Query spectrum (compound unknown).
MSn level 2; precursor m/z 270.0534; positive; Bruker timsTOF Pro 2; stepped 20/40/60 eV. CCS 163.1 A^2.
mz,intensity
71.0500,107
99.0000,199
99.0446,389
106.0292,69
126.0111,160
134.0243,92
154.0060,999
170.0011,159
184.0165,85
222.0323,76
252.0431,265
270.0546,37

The [M+H]+ assignment implies a neutral mass of 270.0534 - 1.0073 = 269.0461 Da.
Mass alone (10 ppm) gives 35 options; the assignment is C12H12ClNO4, error +2.4 ppm, RDBE 7.
Explaining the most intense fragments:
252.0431 C12H11ClNO3+, loss of water (H2O)
170.0011 C7H5ClNO2+, loss of C5H8O2
154.0060 C7H5ClNO+, loss of C5H8O3
134.0243 C7H4NO2+, loss of C5H9ClO2
126.0111 C6H5ClN+, loss of C6H8O4
99.0446 C5H7O2+, loss of C7H6ClNO2
71.0500 C4H7O+, loss of C8H6ClNO3
The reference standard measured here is 2-chloro-5-(oxolane-3-amido)benzoic acid, C12H12ClNO4, O=C(O)c1cc(NC(=O)C2CCOC2)ccc1Cl.
